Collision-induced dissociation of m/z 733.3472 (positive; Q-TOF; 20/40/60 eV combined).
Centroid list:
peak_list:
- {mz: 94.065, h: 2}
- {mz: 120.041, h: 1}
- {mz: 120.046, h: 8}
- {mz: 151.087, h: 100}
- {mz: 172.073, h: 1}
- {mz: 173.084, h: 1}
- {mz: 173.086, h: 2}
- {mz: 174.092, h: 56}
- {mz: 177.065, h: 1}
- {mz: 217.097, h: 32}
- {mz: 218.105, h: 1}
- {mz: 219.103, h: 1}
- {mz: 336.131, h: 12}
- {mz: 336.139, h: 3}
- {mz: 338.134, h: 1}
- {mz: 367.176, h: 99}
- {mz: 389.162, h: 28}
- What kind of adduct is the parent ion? [2M+H]+
- What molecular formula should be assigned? C20H22N4O3
- Best-matching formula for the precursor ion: C40H45N8O6+
- Please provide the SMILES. CNC(=O)c1ccc(NC(=O)NCCc2c[nH]c3ccc(OC)cc23)cc1
- Compound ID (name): 4-({[2-(5-methoxy-1H-indol-3-yl)ethyl]carbamoyl}amino)-N-methylbenzamide
